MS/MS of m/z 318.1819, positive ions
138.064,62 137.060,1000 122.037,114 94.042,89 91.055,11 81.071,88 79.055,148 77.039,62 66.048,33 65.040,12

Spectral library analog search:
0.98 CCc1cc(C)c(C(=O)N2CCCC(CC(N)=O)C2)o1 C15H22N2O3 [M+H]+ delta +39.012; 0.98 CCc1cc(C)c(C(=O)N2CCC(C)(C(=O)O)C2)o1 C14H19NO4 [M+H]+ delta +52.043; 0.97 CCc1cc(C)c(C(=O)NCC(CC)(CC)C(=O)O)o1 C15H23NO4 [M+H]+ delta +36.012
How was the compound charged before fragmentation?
[M+H]+
Which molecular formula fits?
C17H23N3O3
Neutral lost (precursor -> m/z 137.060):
C9H15N3O
Degree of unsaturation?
8
Deduced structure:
CCc1cc(C)c(C(=O)NC(C)c2nc(C3CCCC3)no2)o1
Which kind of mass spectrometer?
Bruker timsTOF Pro 2
Energy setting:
60 eV
Collision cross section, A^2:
181.0
